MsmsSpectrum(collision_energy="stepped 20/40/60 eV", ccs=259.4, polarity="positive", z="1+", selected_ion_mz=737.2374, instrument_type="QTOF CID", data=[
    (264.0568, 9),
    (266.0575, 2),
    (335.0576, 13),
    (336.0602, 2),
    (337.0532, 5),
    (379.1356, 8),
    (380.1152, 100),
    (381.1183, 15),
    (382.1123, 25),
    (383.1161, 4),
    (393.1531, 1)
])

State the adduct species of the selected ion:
[2M+Na]+
Provide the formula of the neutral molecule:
C16H21ClFN3O3
What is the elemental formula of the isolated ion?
C32H42Cl2F2N6NaO6+
Functional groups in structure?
amide, imide, secondary amine, urea, benzene ring, aryl fluoride, aryl chloride
Give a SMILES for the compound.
CCNC(=O)NC(=O)C(C)NC1CCOC1c1ccc(Cl)c(F)c1
